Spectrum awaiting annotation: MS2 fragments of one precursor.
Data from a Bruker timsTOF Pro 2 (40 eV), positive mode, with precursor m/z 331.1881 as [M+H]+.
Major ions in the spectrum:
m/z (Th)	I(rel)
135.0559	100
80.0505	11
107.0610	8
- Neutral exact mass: 330.1804
- Precursor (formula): C16H23N6O2+
- Base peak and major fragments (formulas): 135.0559 C7H7N2O+; 107.0610 C6H7N2+; 80.0505 C5H6N+
- Which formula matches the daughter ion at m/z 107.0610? C6H7N2+
- Loss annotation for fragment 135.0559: C9H16N4O
- Based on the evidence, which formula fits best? C16H22N6O2
- RDB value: 9
- Substructures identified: amide; aniline nitrogen; pyridine; piperidine
- Canonical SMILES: CNc1ccc(C(=O)N2CCCC(c3nc(N(C)C)no3)C2)cn1
- Identify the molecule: 5-{3-[3-(dimethylamino)-1,2,4-oxadiazol-5-yl]piperidine-1-carbonyl}-N-methylpyridin-2-amine
